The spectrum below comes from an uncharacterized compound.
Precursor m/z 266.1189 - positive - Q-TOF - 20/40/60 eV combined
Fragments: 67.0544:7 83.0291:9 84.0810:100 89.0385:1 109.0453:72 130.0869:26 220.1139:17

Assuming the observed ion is [M+H]+, M is 266.1189 - 1.0073 = 265.1116 Da.
Mass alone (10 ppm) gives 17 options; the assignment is C14H16FNO3, error +0.8 ppm, RDBE 7.
MS2 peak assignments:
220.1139 C13H15FNO+, loss of formic acid (or H2O + CO) (CH2O2)
130.0869 C6H12NO2+, loss of C8H5FO
109.0453 C7H6F+, loss of C7H11NO3; fluorobenzyl
84.0810 C5H10N+, loss of C9H7FO3
67.0544 C5H7+, loss of C9H10FNO3
All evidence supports C14H16FNO3 with the connectivity O=C(Cc1ccc(F)cc1)NC1(C(=O)O)CCCC1.
Closely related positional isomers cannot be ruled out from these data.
